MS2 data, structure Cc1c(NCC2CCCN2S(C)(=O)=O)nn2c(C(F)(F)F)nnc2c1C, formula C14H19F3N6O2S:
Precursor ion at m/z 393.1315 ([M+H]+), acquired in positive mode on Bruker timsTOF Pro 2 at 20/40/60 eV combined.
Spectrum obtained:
> 30 %: 393.133 [C14H20F3N6O2S+]
5–30 %: 245.089, 244.081 [C9H9F3N5+], 232.081 [C8H9F3N5+], 217.070 [C8H8F3N4+], 197.064
≤ 5 %: 315.155 [C13H18F3N6+], 70.066 [C4H8N+]
